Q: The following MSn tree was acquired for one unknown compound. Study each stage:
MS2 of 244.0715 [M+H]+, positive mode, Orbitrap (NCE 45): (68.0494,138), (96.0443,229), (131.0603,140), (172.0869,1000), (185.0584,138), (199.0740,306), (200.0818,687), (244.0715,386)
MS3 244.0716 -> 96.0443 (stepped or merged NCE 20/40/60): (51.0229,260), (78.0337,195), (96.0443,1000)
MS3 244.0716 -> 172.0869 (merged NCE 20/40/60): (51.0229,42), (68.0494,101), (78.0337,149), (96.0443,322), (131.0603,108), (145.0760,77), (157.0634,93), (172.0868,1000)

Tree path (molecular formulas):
C12H10N3O3+ -(C2O3)-> C10H10N3+
formula	C12H9N3O3
smiles	Cn1c(C(=O)O)cc2c(=O)n3ccccc3nc21
